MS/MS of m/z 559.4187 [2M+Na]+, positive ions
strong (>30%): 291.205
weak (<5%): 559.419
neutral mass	268.2151
formula	C15H28N2O2
instrument	Bruker timsTOF Pro 2
collision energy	20 eV
ccs	247.1
